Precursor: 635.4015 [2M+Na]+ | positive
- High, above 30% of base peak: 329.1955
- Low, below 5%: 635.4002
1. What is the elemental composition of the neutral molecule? C16H26N4O2
2. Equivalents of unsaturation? 6
3. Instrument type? Bruker timsTOF Pro 2
4. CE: 20 eV
5. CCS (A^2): 274.5
